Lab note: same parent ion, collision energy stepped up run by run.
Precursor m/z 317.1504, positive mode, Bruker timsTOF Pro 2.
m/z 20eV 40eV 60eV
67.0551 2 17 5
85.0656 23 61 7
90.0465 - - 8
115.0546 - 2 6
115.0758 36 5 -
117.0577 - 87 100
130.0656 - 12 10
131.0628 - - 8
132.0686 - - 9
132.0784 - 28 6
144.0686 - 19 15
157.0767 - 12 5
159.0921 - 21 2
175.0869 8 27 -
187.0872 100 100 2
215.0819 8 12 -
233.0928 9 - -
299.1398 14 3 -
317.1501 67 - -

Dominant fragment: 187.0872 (C11H11N2O+) at low energy, 117.0577 (C8H7N+) at high energy.
ADDUCT: [M+H]+
FRAGMENTS: 299.1398 C17H19N2O3+; 215.0819 C12H11N2O2+; 187.0872 C11H11N2O+; 175.0869 C10H11N2O+; 159.0921 C10H11N2+; 157.0767 C10H9N2+; 144.0686 C9H8N2+; 132.0784 C6H12O3+
FORMULA: C17H20N2O4
NAME: N-[2-(5-methyl-1,3-oxazol-2-yl)phenyl]-2-[(oxolan-2-yl)methoxy]acetamide
SMILES: Cc1cnc(-c2ccccc2NC(=O)COCC2CCCO2)o1
